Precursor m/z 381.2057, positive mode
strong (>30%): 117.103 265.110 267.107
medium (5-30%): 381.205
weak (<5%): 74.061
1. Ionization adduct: [M+H]+
2. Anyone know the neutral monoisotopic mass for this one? 380.1979
3. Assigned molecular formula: C19H29ClN4O2
4. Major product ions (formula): 265.110 C14H18ClN2O+, 117.103 C5H13N2O+
5. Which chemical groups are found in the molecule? amide; tertiary amine; urea; benzene ring; piperidine; aryl chloride
6. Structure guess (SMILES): C1(CNC(=O)N(C)CCC(=O)NC)CCN(Cc2ccccc2Cl)CC1
7. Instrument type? Bruker timsTOF Pro 2
8. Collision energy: 20 eV
9. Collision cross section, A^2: 188.3
